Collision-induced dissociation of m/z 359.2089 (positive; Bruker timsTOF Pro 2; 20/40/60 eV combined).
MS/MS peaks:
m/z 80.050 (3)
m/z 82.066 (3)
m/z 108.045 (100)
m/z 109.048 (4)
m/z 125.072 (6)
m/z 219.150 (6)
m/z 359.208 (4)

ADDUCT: [M+H]+
FORMULA: C19H26N4O3
SMILES: Cn1ccc(C(=O)NC2(c3noc(C4CCCO4)n3)CCCCCC2)c1
